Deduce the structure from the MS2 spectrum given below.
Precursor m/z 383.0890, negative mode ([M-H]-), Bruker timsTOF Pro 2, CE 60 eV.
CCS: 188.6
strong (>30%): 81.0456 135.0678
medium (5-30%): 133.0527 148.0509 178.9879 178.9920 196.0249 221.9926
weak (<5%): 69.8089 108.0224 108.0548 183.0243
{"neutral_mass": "384.0965", "precursor_ion": "C17H15ClF3N4O-", "fragments": "178.9879 C7H3ClF3-; 148.0509 C7H6N3O-; 135.0678 C6H7N4-; 108.0548 C5H6N3-", "formula": "C17H16ClF3N4O", "rdbe": "10", "groups": "amide, benzene ring, trifluoromethyl, aryl chloride", "name": "3-chloro-N-[(4,5-dicyclopropyl-4H-1,2,4-triazol-3-yl)methyl]-5-(trifluoromethyl)benzamide", "smiles": "C1(n2c(CNC(=O)c3cc(Cl)cc(C(F)(F)F)c3)nnc2C2CC2)CC1"}
